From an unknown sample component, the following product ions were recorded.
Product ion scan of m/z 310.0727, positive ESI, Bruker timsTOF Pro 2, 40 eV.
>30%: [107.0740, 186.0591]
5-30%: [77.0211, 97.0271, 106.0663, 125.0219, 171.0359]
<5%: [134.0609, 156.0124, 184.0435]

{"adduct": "[M+H]+", "formula": "C12H14F3NO3S", "rdbe": "5", "smiles": "CS(=O)(=O)c1ccccc1N(C)C(=O)CCC(F)(F)F", "name": "4,4,4-trifluoro-N-(2-methanesulfonylphenyl)-N-methylbutanamide"}
